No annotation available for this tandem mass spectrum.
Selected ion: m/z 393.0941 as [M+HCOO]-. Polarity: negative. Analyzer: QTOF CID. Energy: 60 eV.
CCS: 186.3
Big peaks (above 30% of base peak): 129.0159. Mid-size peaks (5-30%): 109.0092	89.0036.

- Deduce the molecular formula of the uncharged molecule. C14H18F2N2O4S
- Any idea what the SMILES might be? CS(=O)(=O)C1CCN(C(=O)NCCOc2ccc(F)cc2F)C1
- Chemical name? N-[2-(2,4-difluorophenoxy)ethyl]-3-methanesulfonylpyrrolidine-1-carboxamide
